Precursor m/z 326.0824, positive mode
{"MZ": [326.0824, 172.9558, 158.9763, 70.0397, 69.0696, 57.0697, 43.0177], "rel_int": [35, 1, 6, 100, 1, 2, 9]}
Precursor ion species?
[M+H]+
Which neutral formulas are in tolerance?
C12H20ClNO5S (+0.2 ppm), C15H17Cl2N3O (+0.8 ppm), C8H18F3N3O3S2 (+2.9 ppm), C21H11NO3 (+3.8 ppm), C10H17Cl2F4N3 (+4.8 ppm); 37 CHNOPSFCl formulas within 5 ppm
Formula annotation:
C15H17Cl2N3O
Predicted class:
Phenylpropanoids and polyketides > Cinnamyl alcohols
Compound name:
Diniconazole
Deduced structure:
CC(C)(C)C(O)C(=Cc1ccc(Cl)cc1Cl)n1cncn1
Instrument:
Orbitrap ID-X
CE:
merged NCE 15/20/45/60
